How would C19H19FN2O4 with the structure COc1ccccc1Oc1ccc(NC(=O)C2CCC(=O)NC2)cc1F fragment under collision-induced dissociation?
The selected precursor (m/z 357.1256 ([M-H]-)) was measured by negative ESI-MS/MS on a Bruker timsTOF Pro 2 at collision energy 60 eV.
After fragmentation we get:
msms <- data.frame(peak_mz = c(224.035, 197.048, 179.038, 152.015, 125.028, 124.019, 104.014, 76.020),
  intensity = c(7, 4, 8, 100, 65, 5, 23, 10),
  annotation = c("C13H6NO3-", "C12H7NO2-", "C9H6FNO2-", "C7H3FNO2-", "C6H4FNO-", NA, "C6H2NO-", NA))
CCS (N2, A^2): 193.3
